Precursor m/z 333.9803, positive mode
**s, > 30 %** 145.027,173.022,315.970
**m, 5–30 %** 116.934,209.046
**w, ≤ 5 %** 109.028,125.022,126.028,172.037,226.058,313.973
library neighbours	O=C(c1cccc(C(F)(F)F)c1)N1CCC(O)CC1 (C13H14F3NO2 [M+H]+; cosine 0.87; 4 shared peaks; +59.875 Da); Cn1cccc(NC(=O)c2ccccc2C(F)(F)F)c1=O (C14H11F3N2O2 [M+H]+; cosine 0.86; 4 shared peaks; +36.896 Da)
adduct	[M+H]+
neutral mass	332.9725
formula	C11H7BrF3N3O
fragments	315.970 C11H6BrF3N3+; 173.022 C8H4F3O+; 145.027 C7H4F3+
smiles	O=C(Nc1n[nH]cc1Br)c1cccc(C(F)(F)F)c1
instrument	Bruker timsTOF Pro 2
collision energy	40 eV
ccs	162.1
